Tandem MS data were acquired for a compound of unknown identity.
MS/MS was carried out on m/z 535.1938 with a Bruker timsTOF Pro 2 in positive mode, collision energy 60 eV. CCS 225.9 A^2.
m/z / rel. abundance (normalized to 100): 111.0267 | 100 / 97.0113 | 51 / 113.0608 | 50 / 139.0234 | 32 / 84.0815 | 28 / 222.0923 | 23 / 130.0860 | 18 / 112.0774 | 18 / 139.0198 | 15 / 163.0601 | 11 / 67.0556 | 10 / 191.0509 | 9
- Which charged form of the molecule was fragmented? [2M+H]+
- exact_mass_neutral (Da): 267.0929
- Parent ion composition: C26H35N2O6S2+
- Determine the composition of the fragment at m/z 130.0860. C6H12NO2+
- What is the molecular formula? C13H17NO3S
- What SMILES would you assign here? CC(NC(=O)CCc1ccsc1)(C(=O)O)C1CC1
- Name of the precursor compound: 2-cyclopropyl-2-[3-(thiophen-3-yl)propanamido]propanoic acid
